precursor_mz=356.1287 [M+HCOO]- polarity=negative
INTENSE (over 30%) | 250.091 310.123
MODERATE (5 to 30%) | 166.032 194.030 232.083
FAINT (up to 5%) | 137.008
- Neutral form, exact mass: 311.1304
- From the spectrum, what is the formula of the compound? C14H21N3O3S
- Any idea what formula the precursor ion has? C15H22N3O5S-
- Assign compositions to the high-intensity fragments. 310.123 C14H20N3O3S-; 250.091 C13H16NO2S-; 194.030 C9H8NO2S-; 166.032 C8H8NOS-
- Compound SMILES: CCC1CN(C(=O)CC(NC(N)=O)c2cccs2)CC1O
- Proposed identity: [3-(3-ethyl-4-hydroxypyrrolidin-1-yl)-3-oxo-1-(thiophen-2-yl)propyl]urea
- Instrument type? Bruker timsTOF Pro 2
- Collision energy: 20 eV
- CCS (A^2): 181.4
